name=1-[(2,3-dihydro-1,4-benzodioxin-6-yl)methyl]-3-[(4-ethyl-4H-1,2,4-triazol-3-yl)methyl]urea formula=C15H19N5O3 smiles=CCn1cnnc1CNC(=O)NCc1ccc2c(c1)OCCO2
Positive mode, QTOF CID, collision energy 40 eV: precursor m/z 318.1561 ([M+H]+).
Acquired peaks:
[70.0398 39] = C2H4N3+
[77.0386 45] = C6H5+
[82.0405 48] = C3H4N3+
[91.0548 30] = C7H7+
[93.0705 27] = C7H9+
[98.0719 324] = C4H8N3+
[105.0343 39] = C7H5O+
[110.0719 367] = C5H8N3+
[121.0657 72] = C8H9O+
[123.0448 104] = C7H7O2+
[127.0986 169] = C5H11N4+
[131.0498 24] = C9H7O+
[149.0606 1000] = C9H9O2+
[153.0777 150] = C6H9N4O+
CCS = 175.1
